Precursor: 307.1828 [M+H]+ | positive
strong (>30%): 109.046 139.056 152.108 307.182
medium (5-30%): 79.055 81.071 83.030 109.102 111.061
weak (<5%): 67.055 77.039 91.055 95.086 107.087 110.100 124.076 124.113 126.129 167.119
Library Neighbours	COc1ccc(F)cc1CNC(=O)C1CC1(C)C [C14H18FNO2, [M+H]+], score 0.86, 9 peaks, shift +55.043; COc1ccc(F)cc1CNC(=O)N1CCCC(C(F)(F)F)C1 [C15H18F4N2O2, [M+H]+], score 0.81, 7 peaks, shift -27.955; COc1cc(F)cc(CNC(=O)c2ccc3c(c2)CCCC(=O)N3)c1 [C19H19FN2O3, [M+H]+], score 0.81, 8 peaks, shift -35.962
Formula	C17H23FN2O2
Diagnostic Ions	109.046 = fluorobenzyl
Smiles	COc1ccc(F)cc1CNC(=O)N1CCC2(CCC2)CC1
Instrument	Bruker timsTOF Pro 2
Collision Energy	20/40/60 eV combined
